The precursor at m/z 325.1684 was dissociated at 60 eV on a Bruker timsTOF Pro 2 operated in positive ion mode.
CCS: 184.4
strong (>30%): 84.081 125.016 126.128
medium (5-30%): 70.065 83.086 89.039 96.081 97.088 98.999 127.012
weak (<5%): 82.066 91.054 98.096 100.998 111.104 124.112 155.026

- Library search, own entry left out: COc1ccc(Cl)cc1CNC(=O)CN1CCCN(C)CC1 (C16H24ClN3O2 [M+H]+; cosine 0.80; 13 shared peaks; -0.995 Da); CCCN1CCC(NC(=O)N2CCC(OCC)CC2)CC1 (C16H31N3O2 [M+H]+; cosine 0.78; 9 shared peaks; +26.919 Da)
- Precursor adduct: [M+H]+
- Formula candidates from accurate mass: C10H25ClN8S (-0.1 ppm), C13H26FN2O4P (-0.9 ppm), C17H25ClN2O2 (+2.1 ppm), C13H18F2N8 (-3.5 ppm), C18H20N4O2 (+7.7 ppm); 33 CHNOPSFCl formulas within 10 ppm
- Deduce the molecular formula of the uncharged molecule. C17H25ClN2O2
- Annotated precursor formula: C17H26ClN2O2+
- Key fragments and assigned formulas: 126.128 C8H16N+; 125.016 C7H6Cl+; 98.999 C5H4Cl+; 97.088 C6H11N+; 96.081 C6H10N+; 89.039 C7H5+; 84.081 C5H10N+; 83.086 C6H11+
- In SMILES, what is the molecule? COc1ccc(Cl)cc1CNC(=O)CN1CCC(C)C(C)C1
